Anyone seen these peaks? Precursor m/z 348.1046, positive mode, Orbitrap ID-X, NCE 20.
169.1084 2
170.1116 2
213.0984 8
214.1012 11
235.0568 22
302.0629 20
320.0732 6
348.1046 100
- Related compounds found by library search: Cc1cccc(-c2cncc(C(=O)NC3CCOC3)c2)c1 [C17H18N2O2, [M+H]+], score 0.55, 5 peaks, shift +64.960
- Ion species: [M+H]+
- What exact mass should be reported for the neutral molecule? 347.0969
- Identify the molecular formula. C18H15F2NO4
- Assign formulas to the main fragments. 320.0732 C16H12F2NO4+, 302.0629 C16H10F2NO3+, 235.0568 C13H9F2O2+
- Is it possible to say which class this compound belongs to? Phenylpropanoids and polyketides > Neoflavonoids
- Structure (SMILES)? CCOC(=O)C1=C(N)Oc2cc(O)ccc2C1c1ccc(F)cc1F
